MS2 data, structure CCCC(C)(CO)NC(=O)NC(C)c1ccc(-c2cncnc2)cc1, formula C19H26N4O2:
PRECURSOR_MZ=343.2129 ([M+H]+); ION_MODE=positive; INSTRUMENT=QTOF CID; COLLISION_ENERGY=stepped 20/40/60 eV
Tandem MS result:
105.034 226
118.123 817
128.062 192
129.070 345
156.080 226
168.069 192
183.092 999
230.082 278
CCS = 186.8
